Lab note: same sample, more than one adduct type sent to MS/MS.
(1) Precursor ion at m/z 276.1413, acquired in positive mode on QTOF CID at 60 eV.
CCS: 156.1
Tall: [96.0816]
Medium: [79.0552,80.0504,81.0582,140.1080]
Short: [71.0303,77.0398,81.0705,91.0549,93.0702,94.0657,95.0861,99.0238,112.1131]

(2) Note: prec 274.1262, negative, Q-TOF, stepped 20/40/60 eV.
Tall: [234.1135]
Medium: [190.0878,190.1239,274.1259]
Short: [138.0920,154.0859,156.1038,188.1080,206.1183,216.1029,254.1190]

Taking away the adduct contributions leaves 275.1340 from 276.1413 as [M+H]+; 275.1335 from 274.1262 as [M-H]-.
- Suggest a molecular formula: C13H19F2NO3
- Which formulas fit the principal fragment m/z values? from the [M-H]- precursor, 254.1190 C13H17FNO3-, 234.1135 C13H16NO3-, 216.1029 C13H14NO2-, 190.1239 C12H16NO-, 190.0878 C11H12NO2-
- Propose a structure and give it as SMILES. CC1C(C(=O)N2CCCC(CCC(=O)O)C2)C1(F)F
- Title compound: rac-3-{1-[(1R,3S)-2,2-difluoro-3-methylcyclopropanecarbonyl]piperidin-3-yl}propanoic acid
